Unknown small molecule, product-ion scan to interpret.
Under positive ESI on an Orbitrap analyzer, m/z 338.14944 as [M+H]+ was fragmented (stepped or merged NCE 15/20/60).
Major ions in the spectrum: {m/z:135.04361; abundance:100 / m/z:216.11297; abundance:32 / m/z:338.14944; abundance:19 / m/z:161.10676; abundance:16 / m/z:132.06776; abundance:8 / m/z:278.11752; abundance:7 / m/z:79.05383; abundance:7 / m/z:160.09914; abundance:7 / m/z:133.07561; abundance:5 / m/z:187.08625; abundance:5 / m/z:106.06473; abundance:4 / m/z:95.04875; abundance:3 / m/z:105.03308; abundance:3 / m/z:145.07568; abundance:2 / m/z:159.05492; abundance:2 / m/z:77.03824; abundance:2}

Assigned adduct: [M+H]+. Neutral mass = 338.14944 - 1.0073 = 337.1422 Da.
Got 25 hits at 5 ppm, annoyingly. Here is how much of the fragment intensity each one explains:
C9H17F2N9O3 -0.2 ppm, 98%
C19H19N3O3 -1.4 ppm, 100%
C13H20N7O2P +1.6 ppm, 97%
C10H21FN7O3P -1.7 ppm, 98%
C16H20FN3O4 -4.8 ppm, 100%
Equal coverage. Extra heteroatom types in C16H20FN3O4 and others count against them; C19H19N3O3 stands (-1.4 ppm, RDBE 12).
Assigned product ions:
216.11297 C12H14N3O+, loss of C7H6O2
187.08625 C11H11N2O+, loss of C8H9NO2
161.10676 C10H13N2+, loss of C9H7NO3
160.09914 C10H12N2+, loss of C9H8NO3
135.04361 C8H7O2+, loss of C11H13N3O; methylenedioxybenzyl or methoxybenzoyl
133.07561 C8H9N2+, loss of C11H11NO3
132.06776 C8H8N2+, loss of C11H12NO3
106.06473 C7H8N+, loss of C12H12N2O3
79.05383 C6H7+, loss of C13H13N3O3
Substructure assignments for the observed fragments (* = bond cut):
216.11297 *CNC(=O)Nc1cn(CC)c2ccccc12
187.08625 *C(=O)Nc1cn(CC)c2ccccc12
161.10676 *Nc1cn(CC)c2ccccc12
160.09914 *Nc1cn(CC)c2ccccc12
The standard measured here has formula C19H19N3O3 and structure CCn1cc(NC(=O)NCc2ccc3c(c2)OCO3)c2ccccc21.
